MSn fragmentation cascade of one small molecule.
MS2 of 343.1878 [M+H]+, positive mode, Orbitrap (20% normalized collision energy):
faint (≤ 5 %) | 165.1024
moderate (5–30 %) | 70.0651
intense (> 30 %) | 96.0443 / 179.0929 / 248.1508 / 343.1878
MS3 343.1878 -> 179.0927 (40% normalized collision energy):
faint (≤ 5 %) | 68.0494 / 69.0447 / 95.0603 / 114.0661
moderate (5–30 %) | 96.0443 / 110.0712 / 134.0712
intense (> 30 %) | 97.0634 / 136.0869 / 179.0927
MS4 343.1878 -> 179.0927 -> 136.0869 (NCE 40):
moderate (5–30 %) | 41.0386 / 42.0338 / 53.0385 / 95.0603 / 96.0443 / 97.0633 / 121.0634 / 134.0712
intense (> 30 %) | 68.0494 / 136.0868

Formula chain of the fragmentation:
C17H23N6O2+ -(C9H12N2O)-> C8H11N4O+ -(CHNO)-> C7H10N3+
{"formula": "C17H22N6O2", "smiles": "Cc1nc2n(n1)CC(NC(=O)N1CCC(Oc3ccncc3)C1)CC2"}
